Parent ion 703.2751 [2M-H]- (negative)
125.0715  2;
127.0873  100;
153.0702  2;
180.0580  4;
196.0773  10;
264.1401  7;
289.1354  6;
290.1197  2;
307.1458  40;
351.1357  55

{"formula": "C20H20N2O4", "fragments": "351.1357 C20H19N2O4-; 307.1458 C19H19N2O2-; 264.1401 C18H18NO-; 196.0773 C13H10NO-; 127.0873 C6H11N2O-", "rdbe": "12", "smiles": "NC(=O)C1CCN(C(=O)c2ccccc2-c2ccccc2C(=O)O)CC1", "instrument": "Bruker timsTOF Pro 2", "collision_energy": "60 eV", "ccs": "246.0"}
